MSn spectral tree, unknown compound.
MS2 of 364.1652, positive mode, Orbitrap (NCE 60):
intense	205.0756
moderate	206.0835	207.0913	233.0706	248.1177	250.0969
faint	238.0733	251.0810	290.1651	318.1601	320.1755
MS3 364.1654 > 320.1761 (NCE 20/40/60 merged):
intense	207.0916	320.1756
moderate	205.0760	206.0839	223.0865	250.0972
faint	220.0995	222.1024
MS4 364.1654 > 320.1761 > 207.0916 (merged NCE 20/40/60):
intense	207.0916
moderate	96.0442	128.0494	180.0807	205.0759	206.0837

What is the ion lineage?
C21H22N3O3+ -(CO2)-> C20H22N3O+ -(C6H11NO)-> C14H11N2+
{"adduct": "[M+H]+", "formula": "C21H21N3O3", "class": "Organic acids and derivatives > Carboxylic acids and derivatives > Amino acids, peptides, and analogues", "smiles": "CC(C)CC(NC(=O)c1cc(-c2ccccn2)nc2ccccc12)C(=O)O"}
